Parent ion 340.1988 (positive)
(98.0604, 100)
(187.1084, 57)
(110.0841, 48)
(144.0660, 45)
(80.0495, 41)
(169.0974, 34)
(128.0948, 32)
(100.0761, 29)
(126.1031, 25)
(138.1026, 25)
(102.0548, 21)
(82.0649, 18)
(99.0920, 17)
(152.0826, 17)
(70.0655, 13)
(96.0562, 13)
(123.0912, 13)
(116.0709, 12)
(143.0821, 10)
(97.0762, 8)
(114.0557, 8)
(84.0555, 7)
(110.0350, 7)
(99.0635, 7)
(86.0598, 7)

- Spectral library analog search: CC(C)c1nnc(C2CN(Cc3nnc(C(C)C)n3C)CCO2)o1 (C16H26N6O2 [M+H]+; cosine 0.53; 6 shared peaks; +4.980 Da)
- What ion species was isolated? [M+H]+
- Based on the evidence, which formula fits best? C15H25N5O4
- Best-matching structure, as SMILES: C(C)Cn1[nH]ccc1=NC(=O)CN1CC(O)C(N(C)CC(=O)O)C1
- Which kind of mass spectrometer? Bruker timsTOF Pro 2
- Which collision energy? 40 eV
- CCS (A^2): 182.4
